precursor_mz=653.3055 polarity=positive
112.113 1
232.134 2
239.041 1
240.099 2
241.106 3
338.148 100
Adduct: [2M+Na]+
Formula: C17H21N3O3
Fragments: 338.148 C17H21N3NaO3+
Name: 4-methyl-1-{2-[(5-methyl-1,2,4-oxadiazol-3-yl)methoxy]benzoyl}piperidine
Smiles: Cc1nc(COc2ccccc2C(=O)N2CCC(C)CC2)no1
Instrument: Bruker timsTOF Pro 2
Collision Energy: 20/40/60 eV combined
Ccs: 247.4
